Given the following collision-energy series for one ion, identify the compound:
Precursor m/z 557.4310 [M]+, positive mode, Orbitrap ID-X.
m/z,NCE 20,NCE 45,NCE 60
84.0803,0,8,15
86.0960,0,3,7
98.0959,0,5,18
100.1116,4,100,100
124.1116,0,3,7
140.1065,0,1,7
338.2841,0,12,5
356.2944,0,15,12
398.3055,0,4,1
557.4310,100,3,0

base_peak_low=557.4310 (C34H57N2O4+); base_peak_high=100.1116 (C6H14N+)
1. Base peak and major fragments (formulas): 356.2944 C24H38NO+, 338.2841 C24H36N+, 100.1116 C6H14N+, 98.0959 C6H12N+, 84.0803 C5H10N+
2. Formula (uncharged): C34H57N2O4+
3. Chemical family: Steroid esters
4. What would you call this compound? Vecuronium
5. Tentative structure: CC(=O)OC1CC2CCC3C(CCC4(C)C3CC([N+]3(C)CCCCC3)C4OC(C)=O)C2(C)CC1N1CCCCC1
